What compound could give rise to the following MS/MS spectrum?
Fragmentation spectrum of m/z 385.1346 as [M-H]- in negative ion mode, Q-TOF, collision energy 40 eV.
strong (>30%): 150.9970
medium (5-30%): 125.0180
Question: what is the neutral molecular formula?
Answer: C19H22N4O3S
Question: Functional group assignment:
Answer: amide, urea, benzene ring, piperidine, thiazole
Question: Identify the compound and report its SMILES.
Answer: NC(=O)C1(c2ccccc2)CCN(C(=O)Nc2nc3c(s2)COCC3)CC1
